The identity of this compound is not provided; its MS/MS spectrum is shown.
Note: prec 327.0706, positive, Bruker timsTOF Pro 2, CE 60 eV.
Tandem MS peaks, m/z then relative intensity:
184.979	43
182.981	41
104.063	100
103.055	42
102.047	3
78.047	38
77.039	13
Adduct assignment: [M+H]+
Q: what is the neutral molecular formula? C14H19BrN2O2
Propose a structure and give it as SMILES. Cc1ccc(CN2CC(C)OC(C(N)=O)C2)c(Br)c1
Name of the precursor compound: (6R)-4-[(2-bromo-4-methylphenyl)methyl]-6-methylmorpholine-2-carboxamide
